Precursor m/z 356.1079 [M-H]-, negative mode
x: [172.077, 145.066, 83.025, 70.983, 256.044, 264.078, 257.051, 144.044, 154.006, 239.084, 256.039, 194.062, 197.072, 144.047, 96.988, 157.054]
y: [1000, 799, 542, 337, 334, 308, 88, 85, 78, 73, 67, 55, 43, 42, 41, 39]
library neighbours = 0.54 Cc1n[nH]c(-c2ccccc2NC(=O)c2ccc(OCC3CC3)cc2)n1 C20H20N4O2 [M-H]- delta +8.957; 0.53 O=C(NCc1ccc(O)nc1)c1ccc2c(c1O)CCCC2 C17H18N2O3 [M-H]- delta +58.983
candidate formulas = C11H19N9OS2 (-0.6 ppm), C18H19N3O3S (+1.3 ppm), C11H16FN9O2S (+5.6 ppm), C10H18ClF2N7O3 (+6.7 ppm); 86 CHNOPSFCl formulas within 10 ppm
formula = C18H19N3O3S
rdbe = 11
smiles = COc1ccc(C2=CCN(C(=O)c3csc(NC(C)=O)n3)CC2)cc1
name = N-{4-[4-(4-methoxyphenyl)-1,2,3,6-tetrahydropyridine-1-carbonyl]-1,3-thiazol-2-yl}acetamide
instrument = Bruker timsTOF Pro 2
collision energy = 60 eV
ccs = 197.7
